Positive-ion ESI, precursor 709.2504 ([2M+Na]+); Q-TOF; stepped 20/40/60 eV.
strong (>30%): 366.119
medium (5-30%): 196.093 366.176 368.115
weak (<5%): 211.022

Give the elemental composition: C15H22ClN3O4. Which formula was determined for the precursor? C30H44Cl2N6NaO8+.
